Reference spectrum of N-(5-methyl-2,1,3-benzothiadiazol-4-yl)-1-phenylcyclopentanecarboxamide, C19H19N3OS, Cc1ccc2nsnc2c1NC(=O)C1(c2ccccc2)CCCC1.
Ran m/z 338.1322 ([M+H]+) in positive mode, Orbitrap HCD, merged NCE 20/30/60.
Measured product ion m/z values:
(67.0539, 11%) (91.0538, 79%) (112.1116, 8%) (145.1008, 100%) (320.1220, 9%) (338.1324, 9%)
